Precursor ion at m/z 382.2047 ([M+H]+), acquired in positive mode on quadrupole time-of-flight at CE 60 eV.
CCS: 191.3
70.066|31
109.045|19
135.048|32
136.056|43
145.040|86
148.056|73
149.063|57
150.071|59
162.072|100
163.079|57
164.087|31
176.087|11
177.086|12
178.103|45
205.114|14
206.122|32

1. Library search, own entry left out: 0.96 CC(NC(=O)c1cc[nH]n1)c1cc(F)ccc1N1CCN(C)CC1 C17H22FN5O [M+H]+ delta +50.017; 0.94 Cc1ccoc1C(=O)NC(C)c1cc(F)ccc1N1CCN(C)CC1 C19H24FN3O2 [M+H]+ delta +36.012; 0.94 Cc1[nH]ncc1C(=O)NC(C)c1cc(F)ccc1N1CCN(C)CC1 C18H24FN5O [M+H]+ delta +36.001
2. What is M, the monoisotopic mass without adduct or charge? 381.1965
3. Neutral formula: C21H24FN5O
4. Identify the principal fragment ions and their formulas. 162.072 C10H9FN+, 150.071 C9H9FN+, 149.063 C9H8FN+, 148.056 C9H7FN+, 145.040 C8H5N2O+
5. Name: N-{1-[5-fluoro-2-(4-methylpiperazin-1-yl)phenyl]ethyl}-1H-indazole-3-carboxamide
6. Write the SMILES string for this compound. CC(NC(=O)c1n[nH]c2ccccc12)c1cc(F)ccc1N1CCN(C)CC1
